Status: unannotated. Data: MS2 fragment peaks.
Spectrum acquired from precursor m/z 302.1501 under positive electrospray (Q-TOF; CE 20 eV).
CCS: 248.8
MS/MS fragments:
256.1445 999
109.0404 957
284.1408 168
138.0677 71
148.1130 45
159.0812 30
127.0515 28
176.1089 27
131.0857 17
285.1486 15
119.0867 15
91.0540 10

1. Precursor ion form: [M+H]+
2. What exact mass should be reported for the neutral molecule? 301.1426
3. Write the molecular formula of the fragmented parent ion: C16H20N3O3+
4. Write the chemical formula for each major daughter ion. 284.1408 C16H18N3O2+, 256.1445 C15H18N3O+, 109.0404 C5H5N2O+
5. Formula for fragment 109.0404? C5H5N2O+
6. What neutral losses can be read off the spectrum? H2O (water) to 284.1408, CH2O2 (formic acid (or H2O + CO)) to 256.1445
7. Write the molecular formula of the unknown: C16H19N3O3
8. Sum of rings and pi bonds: 9
9. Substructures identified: carboxylic acid, amide, benzene ring, pyrazole
10. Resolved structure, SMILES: CCC(CNC(=O)c1cnn(C)c1)(C(=O)O)c1ccccc1
11. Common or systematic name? 2-{[(1-methyl-1H-pyrazol-4-yl)formamido]methyl}-2-phenylbutanoic acid
